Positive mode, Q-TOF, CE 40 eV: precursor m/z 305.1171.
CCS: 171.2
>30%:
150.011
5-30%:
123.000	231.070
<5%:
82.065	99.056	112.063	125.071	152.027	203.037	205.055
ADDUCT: [M+H]+
NEUTRAL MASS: 304.1091
CANDIDATE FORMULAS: C12H20N2O5S (+1.7 ppm), C15H17ClN4O (+2.4 ppm), C13H21O6P (+7.4 ppm); 52 CHNOPSFCl formulas within 10 ppm
FORMULA: C15H17ClN4O
FRAGMENTS: 231.070 C13H12ClN2+; 203.037 C11H8ClN2+; 150.011 C8H5ClN+; 123.000 C7H4Cl+
SMILES: CN1C(=O)NC2CN(Cc3ccc(Cl)cc3C#N)CCC21
